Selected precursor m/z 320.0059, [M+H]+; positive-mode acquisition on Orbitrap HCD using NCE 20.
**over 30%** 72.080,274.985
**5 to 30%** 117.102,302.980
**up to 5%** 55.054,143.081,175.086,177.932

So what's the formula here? C10H14BrN3O2S. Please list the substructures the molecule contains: amide, urea, thiophene, aryl bromide. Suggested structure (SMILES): CC(C)C(NC(=O)Nc1cscc1Br)C(N)=O.
